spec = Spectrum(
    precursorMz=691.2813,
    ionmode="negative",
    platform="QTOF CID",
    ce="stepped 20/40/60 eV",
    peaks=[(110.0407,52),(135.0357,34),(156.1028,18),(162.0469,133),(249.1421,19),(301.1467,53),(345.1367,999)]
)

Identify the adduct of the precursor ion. [2M-H]-. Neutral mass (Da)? 346.1441. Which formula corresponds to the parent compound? C17H19FN4O3. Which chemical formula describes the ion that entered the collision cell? C34H37F2N8O6-. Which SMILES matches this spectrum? c1cc(F)ccc1-n1ncc(C(=O)N2CCCCC2CCC(=O)O)n1.
